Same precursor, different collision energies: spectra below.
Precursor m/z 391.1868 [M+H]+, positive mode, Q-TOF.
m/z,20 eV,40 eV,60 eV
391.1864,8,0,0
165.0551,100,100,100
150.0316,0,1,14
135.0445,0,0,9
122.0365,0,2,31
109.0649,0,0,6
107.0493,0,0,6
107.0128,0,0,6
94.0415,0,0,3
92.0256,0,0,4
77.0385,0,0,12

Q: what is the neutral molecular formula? C20H26N2O6. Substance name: 1-{[1-(2,4-dimethoxybenzoyl)piperidin-4-yl]carbamoyl}cyclobutane-1-carboxylic acid. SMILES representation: COc1ccc(C(=O)N2CCC(NC(=O)C3(C(=O)O)CCC3)CC2)c(OC)c1.
